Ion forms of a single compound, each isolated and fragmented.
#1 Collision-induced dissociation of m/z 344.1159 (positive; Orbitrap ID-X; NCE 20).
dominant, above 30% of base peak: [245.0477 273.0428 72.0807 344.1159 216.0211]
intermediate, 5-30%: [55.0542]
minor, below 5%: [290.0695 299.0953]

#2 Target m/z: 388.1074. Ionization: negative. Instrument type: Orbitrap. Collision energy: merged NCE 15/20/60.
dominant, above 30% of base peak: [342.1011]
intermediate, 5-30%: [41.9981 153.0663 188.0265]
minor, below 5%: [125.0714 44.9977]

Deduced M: 343.1086 from 344.1159 as [M+H]+; 343.1092 from 388.1074 as [M+HCOO]-.
Q: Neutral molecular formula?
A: C18H18ClN3O2
Q: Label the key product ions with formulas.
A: from the [M+H]+ precursor, 273.0428 C14H10ClN2O2+, 245.0477 C13H10ClN2O+, 216.0211 C12H7ClNO+, 72.0807 C4H10N+, 55.0542 C4H7+
Q: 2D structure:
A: O=C(CNC(=O)c1cncc(-c2ccc(Cl)cc2)c1)NCC1CC1
